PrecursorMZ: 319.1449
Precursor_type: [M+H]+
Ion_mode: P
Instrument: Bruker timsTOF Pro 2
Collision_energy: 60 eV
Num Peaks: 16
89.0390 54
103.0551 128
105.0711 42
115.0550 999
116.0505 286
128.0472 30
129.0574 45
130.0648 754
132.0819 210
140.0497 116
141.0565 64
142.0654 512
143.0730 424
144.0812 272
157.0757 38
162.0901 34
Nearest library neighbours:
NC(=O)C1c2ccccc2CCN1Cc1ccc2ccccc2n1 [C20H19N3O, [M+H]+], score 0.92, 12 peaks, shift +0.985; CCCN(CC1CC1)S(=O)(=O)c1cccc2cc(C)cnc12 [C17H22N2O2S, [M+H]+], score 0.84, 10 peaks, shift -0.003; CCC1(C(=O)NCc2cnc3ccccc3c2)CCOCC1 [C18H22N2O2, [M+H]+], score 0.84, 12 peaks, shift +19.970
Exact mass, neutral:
318.1368
Candidate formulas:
C20H18N2O2 (+2.5 ppm), C18H23O3P (-2.7 ppm), C19H23ClO2 (-3.3 ppm), C10H16F2N8O2 (+3.8 ppm), C17H22ClF3 (+4.4 ppm); 44 CHNOPSFCl formulas within 10 ppm
Empirical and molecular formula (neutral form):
C20H18N2O2
Rings/DBs:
13
Annotated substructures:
carboxylic acid, tertiary amine, benzene ring, pyridine
In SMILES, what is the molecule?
O=C(O)C1Cc2ccccc2CN1Cc1cncc2ccccc12
